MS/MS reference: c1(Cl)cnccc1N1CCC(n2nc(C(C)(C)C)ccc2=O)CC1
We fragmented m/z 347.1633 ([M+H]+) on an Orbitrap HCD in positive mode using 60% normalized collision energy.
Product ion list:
141.0213:100[C6H6ClN2+] 195.0683:49[C10H12ClN2+] 153.1021:34[C8H13N2O+] 219.1493:29[C13H19N2O+] 191.1178:29[C11H15N2O+] 67.0541:28[C5H7+] 163.1229:8[C10H15N2+] 55.0542:7[C4H7+] 95.0854:7 57.0698:6[C4H9+] 107.0603:5[C6H7N2+] 167.0369:3[C8H8ClN2+] 69.0446:3[C3H5N2+] 139.0055:3[C6H4ClN2+] 347.1631:2[C18H24ClN4O+] 65.0385:2[C5H5+]
